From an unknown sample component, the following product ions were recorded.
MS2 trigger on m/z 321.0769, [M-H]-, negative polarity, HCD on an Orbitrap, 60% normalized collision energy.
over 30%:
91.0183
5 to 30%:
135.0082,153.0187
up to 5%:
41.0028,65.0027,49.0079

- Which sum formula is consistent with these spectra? C19H14O5
- Give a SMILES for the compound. O=C(COC(=O)c1ccc(O)cc1O)c1ccc2ccccc2c1
